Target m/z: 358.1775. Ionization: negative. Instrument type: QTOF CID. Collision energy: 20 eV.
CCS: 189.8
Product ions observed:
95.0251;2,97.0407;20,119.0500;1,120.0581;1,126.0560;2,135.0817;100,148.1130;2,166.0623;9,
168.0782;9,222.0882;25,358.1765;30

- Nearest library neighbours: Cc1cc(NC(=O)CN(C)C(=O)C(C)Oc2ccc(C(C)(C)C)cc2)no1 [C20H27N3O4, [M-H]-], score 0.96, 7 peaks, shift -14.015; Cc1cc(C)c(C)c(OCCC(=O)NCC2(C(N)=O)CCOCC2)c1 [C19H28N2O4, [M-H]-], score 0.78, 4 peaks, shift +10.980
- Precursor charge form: [M-H]-
- What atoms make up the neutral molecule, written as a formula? C19H25N3O4
- Structure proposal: n1oc(C)cc1NC(=O)CN(C)C(=O)C(C)Oc1cccc(C(C)C)c1
- Name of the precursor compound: N-methyl-N-{[(5-methyl-1,2-oxazol-3-yl)carbamoyl]methyl}-2-[3-(propan-2-yl)phenoxy]propanamide
